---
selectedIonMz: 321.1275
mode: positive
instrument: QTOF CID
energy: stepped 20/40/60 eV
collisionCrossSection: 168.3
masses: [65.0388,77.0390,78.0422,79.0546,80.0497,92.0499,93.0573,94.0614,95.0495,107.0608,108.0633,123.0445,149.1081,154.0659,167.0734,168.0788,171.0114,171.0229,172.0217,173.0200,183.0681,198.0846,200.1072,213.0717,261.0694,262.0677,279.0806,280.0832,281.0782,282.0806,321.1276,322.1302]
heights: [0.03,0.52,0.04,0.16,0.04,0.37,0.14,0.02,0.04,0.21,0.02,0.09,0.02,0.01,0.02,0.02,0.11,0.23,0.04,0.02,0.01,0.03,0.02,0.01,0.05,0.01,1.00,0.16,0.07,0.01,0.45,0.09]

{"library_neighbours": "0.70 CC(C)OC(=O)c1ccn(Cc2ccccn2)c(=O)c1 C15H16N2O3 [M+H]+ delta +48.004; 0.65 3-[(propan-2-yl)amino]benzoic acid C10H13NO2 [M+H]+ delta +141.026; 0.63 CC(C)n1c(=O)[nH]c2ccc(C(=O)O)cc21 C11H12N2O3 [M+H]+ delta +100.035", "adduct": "[M+H]+", "neutral_mass": "320.1195", "candidate_formulas": "C16H20N2O3S (+2.4 ppm), C13H24N2O3S2 (-8.2 ppm), C16H17FN2O4 (+9.3 ppm), C12H24Cl2F2N2O (-9.8 ppm); 56 CHNOPSFCl formulas within 10 ppm", "formula": "C16H20N2O3S", "diagnostic_ions": "77.0390 = phenyl", "smiles": "c1(OC)ccccc1S(=O)(=O)N(Cc1ccccn1)C(C)C"}
